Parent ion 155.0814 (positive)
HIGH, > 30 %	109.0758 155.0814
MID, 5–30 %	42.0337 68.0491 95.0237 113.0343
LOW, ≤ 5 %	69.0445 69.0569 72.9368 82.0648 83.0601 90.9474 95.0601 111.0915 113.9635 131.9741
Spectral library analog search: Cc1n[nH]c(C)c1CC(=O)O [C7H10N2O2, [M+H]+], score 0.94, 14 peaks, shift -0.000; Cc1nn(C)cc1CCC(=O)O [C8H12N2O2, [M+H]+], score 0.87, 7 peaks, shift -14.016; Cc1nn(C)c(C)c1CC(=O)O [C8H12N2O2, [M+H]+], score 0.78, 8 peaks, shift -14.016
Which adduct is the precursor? [M+H]+
What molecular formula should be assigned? C7H10N2O2
Which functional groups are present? carboxylic acid, pyrazole
Proposed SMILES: Cc1nn(C)cc1CC(=O)O
Instrument: Orbitrap ID-X
Which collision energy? NCE 15/20/30/60 merged
